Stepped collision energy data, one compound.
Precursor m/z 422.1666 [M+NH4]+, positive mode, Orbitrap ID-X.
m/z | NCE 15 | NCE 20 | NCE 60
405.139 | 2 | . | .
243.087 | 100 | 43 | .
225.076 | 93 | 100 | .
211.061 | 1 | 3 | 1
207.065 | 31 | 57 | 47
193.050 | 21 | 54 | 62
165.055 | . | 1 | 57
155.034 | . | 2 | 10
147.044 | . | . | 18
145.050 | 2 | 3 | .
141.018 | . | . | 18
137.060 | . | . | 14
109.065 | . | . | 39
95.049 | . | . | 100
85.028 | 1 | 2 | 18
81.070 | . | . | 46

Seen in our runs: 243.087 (C11H15O6+) tops the low-energy scan, 95.049 (C6H7O+) tops the high-energy scan.
Q: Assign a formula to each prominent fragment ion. 243.087 C11H15O6+, 225.076 C11H13O5+, 207.065 C11H11O4+, 193.050 C10H9O4+, 165.055 C9H9O3+, 147.044 C9H7O2+, 141.018 C6H5O4+, 137.060 C8H9O2+. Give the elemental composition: C17H24O11. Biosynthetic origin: Terpenoids; Monoterpenoids; Iridoids monoterpenoids. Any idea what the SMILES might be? C1(O)C(CO)OC(OC2OC=C(C(=O)OC)C3(O)C(=O)CC(C)C23)C(O)C1O. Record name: Hastatoside. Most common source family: Verbenaceae.
